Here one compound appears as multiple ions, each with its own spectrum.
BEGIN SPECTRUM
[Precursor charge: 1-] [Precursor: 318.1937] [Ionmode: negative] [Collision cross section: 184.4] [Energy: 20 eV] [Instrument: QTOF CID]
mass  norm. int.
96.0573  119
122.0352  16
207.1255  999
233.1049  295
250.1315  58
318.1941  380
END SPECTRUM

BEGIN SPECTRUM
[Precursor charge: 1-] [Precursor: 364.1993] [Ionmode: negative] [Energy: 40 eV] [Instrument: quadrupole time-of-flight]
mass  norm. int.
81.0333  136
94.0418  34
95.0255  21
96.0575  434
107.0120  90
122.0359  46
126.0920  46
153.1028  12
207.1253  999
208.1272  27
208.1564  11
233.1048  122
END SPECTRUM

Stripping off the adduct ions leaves 319.2010 from 318.1937 as [M-H]-, 319.2011 from 364.1993 as [M+HCOO]-.
Suggest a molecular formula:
C16H25N5O2
Main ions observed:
from the [M+HCOO]- precursor, 233.1048 C11H13N4O2-; 207.1253 C10H15N4O-; 122.0359 C5H4N3O-; 96.0575 C4H6N3-; 81.0333 C5H5O-
Structural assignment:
CC(C)=CCNC(=O)Nc1cnn(CC(=O)NC2CCCC2)c1
Name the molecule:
N-cyclopentyl-2-(4-{[(3-methylbut-2-en-1-yl)carbamoyl]amino}-1H-pyrazol-1-yl)acetamide
